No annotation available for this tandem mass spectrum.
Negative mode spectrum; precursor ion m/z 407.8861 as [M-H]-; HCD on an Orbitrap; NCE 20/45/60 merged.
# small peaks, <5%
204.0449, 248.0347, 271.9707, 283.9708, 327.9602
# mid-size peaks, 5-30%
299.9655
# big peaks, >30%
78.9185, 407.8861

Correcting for [M-H]-, the parent compound comes out at 407.8861 + 1.0073 = 408.8934 Da.
The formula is C15H9Br2NO3 (-3.8 ppm, RDBE 11).
Explaining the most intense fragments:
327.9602 C15H7BrNO3-, loss of hydrogen bromide (BrH)
299.9655 C14H7BrNO2-, loss of CHBrO
283.9708 C14H7BrNO-, loss of CHBrO2
271.9707 C13H7BrNO-, loss of C2HBrO2
78.9185 Br-, loss of C15H8BrNO3; bromide
The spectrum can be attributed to LC3-mHTT-IN-AN1, C15H9Br2NO3, O=C1Nc2ccc(Br)cc2C1=Cc1cc(O)c(O)c(Br)c1.
